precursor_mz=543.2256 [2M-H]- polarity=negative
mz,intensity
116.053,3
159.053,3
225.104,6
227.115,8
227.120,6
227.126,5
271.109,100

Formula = C15H16N2O3
Fragments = 271.109 C15H15N2O3-, 227.120 C14H15N2O-, 225.104 C14H13N2O-
Rdbe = 9
Groups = carboxylic acid, amide, benzene ring, indole, piperidine
Smiles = O=C(O)C1CCN(C(=O)c2cccc3cc[nH]c23)CC1
Instrument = Bruker timsTOF Pro 2
Collision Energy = stepped 20/40/60 eV
Ccs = 223.0
